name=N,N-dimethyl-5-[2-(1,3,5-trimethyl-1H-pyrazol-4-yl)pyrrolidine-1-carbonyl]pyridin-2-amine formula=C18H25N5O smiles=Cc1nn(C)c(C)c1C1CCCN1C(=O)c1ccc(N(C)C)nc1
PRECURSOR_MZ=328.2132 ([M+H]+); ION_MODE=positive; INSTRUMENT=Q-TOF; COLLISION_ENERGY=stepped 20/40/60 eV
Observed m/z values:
strong, 30-100%: 149.071 [C8H9N2O+]	328.214 [C18H26N5O+] | medium, 5-30%: 94.065 [C6H8N+]	122.085 [C7H10N2+] | weak, 0-5%: 121.076 [C7H9N2+]	153.071	163.123 [C10H15N2+]	259.156
